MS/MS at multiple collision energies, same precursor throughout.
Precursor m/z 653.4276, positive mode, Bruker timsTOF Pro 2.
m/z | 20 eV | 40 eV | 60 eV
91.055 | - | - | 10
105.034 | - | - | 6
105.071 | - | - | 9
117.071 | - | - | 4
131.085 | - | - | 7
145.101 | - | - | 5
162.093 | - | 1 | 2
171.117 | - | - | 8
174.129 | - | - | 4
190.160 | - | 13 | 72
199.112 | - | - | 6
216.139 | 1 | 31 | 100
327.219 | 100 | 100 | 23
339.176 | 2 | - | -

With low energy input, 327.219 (C19H27N4O+) is the prominent product ion; with high energy input, 216.139 (C14H18NO+) is.
{"adduct": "[2M+H]+", "formula": "C19H26N4O", "name": "4-methyl-4-phenyl-N-[2-(1H-pyrazol-4-yl)ethyl]azepane-1-carboxamide", "smiles": "O=C(NCCc1cn[nH]c1)N1CCCC(C)(c2ccccc2)CC1"}
